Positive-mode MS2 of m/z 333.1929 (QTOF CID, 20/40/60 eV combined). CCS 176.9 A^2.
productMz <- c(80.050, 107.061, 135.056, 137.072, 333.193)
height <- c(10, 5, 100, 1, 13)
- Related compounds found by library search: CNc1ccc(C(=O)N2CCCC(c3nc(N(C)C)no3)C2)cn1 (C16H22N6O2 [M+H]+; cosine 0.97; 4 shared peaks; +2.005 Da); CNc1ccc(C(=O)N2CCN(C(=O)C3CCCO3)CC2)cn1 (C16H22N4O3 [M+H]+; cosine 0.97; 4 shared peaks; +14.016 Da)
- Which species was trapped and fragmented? [M+H]+
- Formulas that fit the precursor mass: C17H24N4O3 (+2.4 ppm), C12H25ClN8O (+4.9 ppm), C17H24F4N2 (-5.8 ppm), C16H28O7 (+6.4 ppm); 25 CHNOPSFCl formulas within 10 ppm
- So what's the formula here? C17H24N4O3
- Give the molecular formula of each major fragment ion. 135.056 C7H7N2O+; 107.061 C6H7N2+; 80.050 C5H6N+
- Elucidated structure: CNc1ccc(C(=O)N2CCC(C3CCC(C(N)=O)O3)CC2)cn1
